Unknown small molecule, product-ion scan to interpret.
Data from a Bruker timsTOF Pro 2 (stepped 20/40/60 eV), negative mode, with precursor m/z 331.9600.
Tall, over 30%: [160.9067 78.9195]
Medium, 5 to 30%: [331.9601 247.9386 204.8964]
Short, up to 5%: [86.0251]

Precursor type [M-H]-; M(neutral) = 331.9600 + 1.0073 = 332.9673 Da.
The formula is C11H12BrNO4S (+0.7 ppm, RDBE 6).
Working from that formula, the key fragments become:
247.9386 C7H7BrNO2S-, loss of C4H4O2
160.9067 C4H2BrS-, loss of C7H9NO4
86.0251 C3H4NO2-, loss of C8H7BrO2S
78.9195 Br-, loss of C11H11NO4S; bromide
Give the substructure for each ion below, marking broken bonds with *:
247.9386 *OCCN(*)C(=O)c1sccc1Br
160.9067 *c1sccc1Br
It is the C11H12BrNO4S compound drawn as O=C(O)CC1CN(C(=O)c2sccc2Br)CCO1.
